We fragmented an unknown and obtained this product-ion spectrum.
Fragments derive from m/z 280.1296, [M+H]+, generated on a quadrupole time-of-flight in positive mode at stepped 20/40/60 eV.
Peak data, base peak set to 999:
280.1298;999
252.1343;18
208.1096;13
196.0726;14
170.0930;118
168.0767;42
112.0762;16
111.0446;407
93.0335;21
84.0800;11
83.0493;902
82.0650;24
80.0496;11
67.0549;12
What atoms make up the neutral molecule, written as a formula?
C13H17N3O4
Inferred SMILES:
O=C(N1CCC(c2n[nH]c(=O)o2)CC1)C12CC(CO1)C2
Q: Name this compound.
5-(1-{2-oxabicyclo[2.1.1]hexane-1-carbonyl}piperidin-4-yl)-2,3-dihydro-1,3,4-oxadiazol-2-one
